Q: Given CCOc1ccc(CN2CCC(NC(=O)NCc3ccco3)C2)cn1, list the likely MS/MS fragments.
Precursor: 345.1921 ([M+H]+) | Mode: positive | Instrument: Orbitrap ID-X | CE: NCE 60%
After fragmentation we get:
abundant [above 30% of base peak] | 108.0448 [C6H6NO+]
less abundant [5-30%] | 136.0763 [C8H10NO+]; 70.0653 [C4H8N+]; 80.0497 [C5H6N+]
low abundance [below 5%] | 91.0545; 53.0387 [C4H5+]; 119.0495 [C8H7O+]
